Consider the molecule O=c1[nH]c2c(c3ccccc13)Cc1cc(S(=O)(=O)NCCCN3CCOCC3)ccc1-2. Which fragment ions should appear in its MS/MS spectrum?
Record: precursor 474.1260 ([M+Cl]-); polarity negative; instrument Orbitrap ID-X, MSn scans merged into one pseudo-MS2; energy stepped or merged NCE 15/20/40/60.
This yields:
[438.148 ... 100; 231.068 ... 45; 232.076 ... 9; 235.063 ... 8; 247.063 ... 7; 234.055 ... 6; 207.068 ... 6; 262.050 ... 2]
